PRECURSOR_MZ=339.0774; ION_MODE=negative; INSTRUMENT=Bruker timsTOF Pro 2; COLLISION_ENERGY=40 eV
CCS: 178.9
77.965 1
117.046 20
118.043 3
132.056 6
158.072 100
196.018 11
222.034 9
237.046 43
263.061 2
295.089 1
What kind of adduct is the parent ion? [M-H]-. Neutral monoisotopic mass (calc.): 340.0841. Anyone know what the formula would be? C13H16N4O5S. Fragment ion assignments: 237.046 C9H9N4O2S-; 196.018 C7H6N3O2S-; 158.072 C9H8N3-. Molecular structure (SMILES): n1cc(S(=O)(=O)NC(CCO)C(=O)O)c(C)n1-c1ccccn1.
